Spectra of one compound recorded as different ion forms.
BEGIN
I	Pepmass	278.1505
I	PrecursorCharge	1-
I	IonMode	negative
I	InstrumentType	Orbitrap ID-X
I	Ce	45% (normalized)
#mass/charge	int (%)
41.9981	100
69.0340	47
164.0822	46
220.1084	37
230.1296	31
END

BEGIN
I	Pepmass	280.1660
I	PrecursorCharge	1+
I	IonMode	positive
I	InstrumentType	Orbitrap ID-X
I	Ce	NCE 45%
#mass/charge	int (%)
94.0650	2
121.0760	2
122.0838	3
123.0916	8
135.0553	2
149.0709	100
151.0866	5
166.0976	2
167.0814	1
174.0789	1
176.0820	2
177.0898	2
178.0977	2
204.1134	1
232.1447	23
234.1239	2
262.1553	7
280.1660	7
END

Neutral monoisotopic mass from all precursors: 279.1578 from 278.1505 as [M-H]-, 279.1587 from 280.1660 as [M+H]+.
formula	C14H21N3O3
fragments	from the [M+H]+ precursor, 262.1553 C14H20N3O2+; 232.1447 C13H18N3O+; 151.0866 C8H11N2O+; 149.0709 C8H9N2O+; 123.0916 C7H11N2+
smiles	CN(C)c1ccc(C(=O)NCC2(O)CCOCC2)cn1
